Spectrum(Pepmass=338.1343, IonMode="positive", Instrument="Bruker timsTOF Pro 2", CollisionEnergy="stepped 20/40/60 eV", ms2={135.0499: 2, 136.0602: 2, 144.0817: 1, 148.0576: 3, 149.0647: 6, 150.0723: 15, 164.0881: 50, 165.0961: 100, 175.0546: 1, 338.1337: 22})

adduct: [M+H]+
precursor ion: C16H21FN3O2S+
fragments: 164.0881 C10H11FN+; 150.0723 C9H9FN+
formula: C16H20FN3O2S
rdbe: 8
groups: aniline nitrogen; sulfonamide; benzene ring; imidazole; aryl fluoride
name: 1-[(1-ethyl-2-methyl-1H-imidazol-4-yl)sulfonyl]-7-fluoro-8-methyl-1,2,3,4-tetrahydroquinoline
smiles: CCn1cc(S(=O)(=O)N2CCCc3ccc(F)c(C)c32)nc1C
